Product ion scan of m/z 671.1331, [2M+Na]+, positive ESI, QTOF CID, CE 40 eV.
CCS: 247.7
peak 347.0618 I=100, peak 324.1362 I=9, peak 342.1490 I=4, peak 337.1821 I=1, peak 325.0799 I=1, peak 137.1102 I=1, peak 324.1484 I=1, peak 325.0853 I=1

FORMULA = C15H11F3N2O3
